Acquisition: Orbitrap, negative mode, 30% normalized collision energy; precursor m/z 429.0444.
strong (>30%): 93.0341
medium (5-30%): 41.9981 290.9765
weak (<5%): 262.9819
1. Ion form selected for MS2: [M-H]-
2. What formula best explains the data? C20H19BrN2O4
3. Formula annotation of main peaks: 290.9765 C12H8BrN2O2-, 93.0341 C6H5O-, 41.9981 CNO-
4. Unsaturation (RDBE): 12
5. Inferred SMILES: CC1=C(C(=O)OCCOc2ccccc2)C(c2ccc(Br)cc2)NC(=O)N1
